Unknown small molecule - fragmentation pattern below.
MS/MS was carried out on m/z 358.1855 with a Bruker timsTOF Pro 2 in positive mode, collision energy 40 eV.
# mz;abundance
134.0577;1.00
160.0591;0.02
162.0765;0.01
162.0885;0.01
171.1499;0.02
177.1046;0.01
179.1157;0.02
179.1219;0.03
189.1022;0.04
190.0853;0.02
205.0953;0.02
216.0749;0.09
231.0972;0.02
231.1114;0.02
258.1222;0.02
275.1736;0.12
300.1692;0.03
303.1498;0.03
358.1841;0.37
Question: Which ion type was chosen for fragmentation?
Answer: [M+Na]+
Question: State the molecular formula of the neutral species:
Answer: C16H25N5O3
Question: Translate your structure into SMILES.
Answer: CCC1(CC)CNC(=O)C1NC(=O)c1cn(C2CCOCC2)nn1
Question: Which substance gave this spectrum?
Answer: N-(4,4-diethyl-2-oxopyrrolidin-3-yl)-1-(oxan-4-yl)-1H-1,2,3-triazole-4-carboxamide
